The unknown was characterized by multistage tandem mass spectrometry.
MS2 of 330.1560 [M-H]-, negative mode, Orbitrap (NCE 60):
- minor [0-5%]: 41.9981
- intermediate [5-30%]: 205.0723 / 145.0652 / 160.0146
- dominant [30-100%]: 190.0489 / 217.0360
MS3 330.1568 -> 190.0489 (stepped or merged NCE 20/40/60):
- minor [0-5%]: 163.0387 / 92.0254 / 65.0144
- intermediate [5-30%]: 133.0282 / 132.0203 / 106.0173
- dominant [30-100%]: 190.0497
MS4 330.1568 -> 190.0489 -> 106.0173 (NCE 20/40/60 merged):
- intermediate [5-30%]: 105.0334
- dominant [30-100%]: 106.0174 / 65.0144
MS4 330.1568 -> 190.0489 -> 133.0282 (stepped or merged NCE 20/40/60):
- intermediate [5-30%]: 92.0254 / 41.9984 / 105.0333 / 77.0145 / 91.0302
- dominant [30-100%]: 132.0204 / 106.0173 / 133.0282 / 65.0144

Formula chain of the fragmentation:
C16H20N5O3- -(C8H14NO)-> C8H6N4O2- -(C2H3NO)-> C6H3N3O-
Question: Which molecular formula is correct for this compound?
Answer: C16H21N5O3
Question: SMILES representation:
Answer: Cn1c(=O)c2cc(NC(=O)CCC3CCNC3)cnc2n(C)c1=O
